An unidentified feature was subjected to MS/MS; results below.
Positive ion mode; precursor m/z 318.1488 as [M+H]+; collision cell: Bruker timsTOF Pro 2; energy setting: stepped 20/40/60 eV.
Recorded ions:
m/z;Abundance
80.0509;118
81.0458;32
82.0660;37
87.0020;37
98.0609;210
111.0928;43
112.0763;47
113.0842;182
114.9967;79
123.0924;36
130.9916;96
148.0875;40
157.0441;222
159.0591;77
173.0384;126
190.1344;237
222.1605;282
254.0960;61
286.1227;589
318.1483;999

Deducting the [M+H]+ adduct from the precursor gives 318.1488 - 1.0073 = 317.1415 Da.
Considering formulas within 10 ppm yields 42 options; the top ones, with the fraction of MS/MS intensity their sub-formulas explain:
C12H21FN5O2P -0.5 ppm, 85%
C11H17F2N7O2 +1.1 ppm, 86%
C13H23N3O4S +1.9 ppm, 95%
In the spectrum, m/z 130.9916 is attributed to C3H3N2O2S+ from C13H23N3O4S, which C11H17F2N7O2 cannot reproduce.
Of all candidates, C13H23N3O4S explains the product ions best (+1.9 ppm, RDBE 4).
Explained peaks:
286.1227 C12H20N3O3S+, loss of methanol (CH4O)
254.0960 C11H16N3O2S+, loss of C2H8O2
173.0384 C6H9N2O2S+, loss of C7H15NO2
157.0441 C6H9N2OS+, loss of C7H15NO3
130.9916 C3H3N2O2S+, loss of C10H21NO2
114.9967 C3H3N2OS+, loss of C10H21NO3
113.0842 C6H11NO+, loss of C7H13N2O3S
98.0609 C5H8NO+, loss of C8H16N2O3S
80.0509 C5H6N+, loss of C8H18N2O4S
Matched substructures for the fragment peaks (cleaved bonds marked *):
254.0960 *CC1CC(*)CN1S(=O)(=O)c1cn(C(C)C)cn1
173.0384 *S(=O)(=O)c1cn(C(C)C)cn1
130.9916 *n1cnc(S(*)(=O)=O)c1
98.0609 *C1CC(OC)CN1*
What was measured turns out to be COCC1CC(OC)CN1S(=O)(=O)c1cn(C(C)C)cn1, i.e. C13H23N3O4S.
